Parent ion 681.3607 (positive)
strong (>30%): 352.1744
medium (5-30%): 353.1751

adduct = [2M+Na]+
formula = C17H23N5O2
instrument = Bruker timsTOF Pro 2
collision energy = 60 eV
ccs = 273.9
